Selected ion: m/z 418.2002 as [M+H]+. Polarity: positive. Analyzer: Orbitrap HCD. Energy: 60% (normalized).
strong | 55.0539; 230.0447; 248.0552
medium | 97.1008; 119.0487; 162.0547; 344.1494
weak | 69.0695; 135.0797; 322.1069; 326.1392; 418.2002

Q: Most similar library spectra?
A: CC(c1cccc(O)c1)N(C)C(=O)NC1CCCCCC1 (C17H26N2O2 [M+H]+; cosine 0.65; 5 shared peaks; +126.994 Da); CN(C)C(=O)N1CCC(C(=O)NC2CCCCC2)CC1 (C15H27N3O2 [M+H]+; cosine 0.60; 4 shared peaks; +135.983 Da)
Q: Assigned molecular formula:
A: C26H27NO4
Q: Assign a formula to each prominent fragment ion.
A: 322.1069 C19H16NO4+; 230.0447 C12H8NO4+; 119.0487 C8H7O+; 97.1008 C7H13+; 69.0695 C5H9+; 55.0539 C4H7+
Q: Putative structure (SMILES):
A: Cc1ccc(C(=O)c2cn(CC3CCCCC3)c3cc4c(cc3c2=O)OCCO4)cc1
